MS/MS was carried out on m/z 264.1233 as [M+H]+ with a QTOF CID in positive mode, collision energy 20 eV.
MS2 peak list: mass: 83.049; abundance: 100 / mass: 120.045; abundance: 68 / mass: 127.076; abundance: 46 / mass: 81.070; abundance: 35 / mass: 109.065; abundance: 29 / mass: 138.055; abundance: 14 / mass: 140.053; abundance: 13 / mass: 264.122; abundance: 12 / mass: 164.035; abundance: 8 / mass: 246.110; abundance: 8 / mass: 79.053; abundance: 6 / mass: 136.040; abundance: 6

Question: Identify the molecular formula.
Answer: C14H17NO4
Question: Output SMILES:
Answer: C(=O)(CCC1CCOC1)Nc1cccc(C(=O)O)c1
